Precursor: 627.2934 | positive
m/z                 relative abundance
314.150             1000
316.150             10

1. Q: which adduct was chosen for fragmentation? [2M+H]+
2. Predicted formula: C17H19N3O3
3. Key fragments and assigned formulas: 314.150 C17H20N3O3+
4. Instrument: Bruker timsTOF Pro 2
5. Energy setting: 20 eV
6. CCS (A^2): 248.8
